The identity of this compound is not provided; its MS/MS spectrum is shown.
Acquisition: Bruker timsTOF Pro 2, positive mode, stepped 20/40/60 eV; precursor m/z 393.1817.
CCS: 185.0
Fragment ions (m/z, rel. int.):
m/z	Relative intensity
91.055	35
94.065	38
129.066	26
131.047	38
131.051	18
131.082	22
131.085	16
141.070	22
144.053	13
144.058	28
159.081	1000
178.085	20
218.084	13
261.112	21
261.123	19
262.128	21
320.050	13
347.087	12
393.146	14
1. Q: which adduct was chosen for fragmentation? [M+H]+
2. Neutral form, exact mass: 392.1736
3. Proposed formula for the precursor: C23H25N2O4+
4. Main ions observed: 159.081 C11H11O+, 94.065 C6H8N+, 91.055 C7H7+
5. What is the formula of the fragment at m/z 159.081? C11H11O+
6. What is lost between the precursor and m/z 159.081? C12H14N2O3
7. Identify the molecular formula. C23H24N2O4
8. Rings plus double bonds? 13
9. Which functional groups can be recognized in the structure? amide; benzene ring; furan
10. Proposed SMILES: Cc1c(C(C)NC(=O)COc2cccc(NC(=O)C3CC3)c2)oc2ccccc12
